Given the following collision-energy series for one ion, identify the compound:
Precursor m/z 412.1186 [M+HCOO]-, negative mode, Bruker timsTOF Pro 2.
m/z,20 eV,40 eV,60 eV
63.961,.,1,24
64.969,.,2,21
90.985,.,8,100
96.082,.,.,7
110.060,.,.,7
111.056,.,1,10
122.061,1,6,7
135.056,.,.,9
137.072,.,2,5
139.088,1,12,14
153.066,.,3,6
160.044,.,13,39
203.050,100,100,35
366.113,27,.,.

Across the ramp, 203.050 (C7H11N2O3S-) is the base peak at the low end and 90.985 (C2H3O2S-) at the high end.
Identify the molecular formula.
C16H21N3O5S
Structure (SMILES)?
COc1ccc(CNC(=O)N2CC3(C2)C(C(N)=O)CCS3(=O)=O)cc1
